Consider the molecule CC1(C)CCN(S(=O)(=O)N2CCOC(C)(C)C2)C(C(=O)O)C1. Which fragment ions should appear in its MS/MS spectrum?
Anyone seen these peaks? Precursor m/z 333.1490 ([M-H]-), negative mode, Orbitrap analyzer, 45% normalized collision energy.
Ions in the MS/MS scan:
(63.9620 374)  (64.9698 542)  (92.0375 26)  (178.0537 1000)
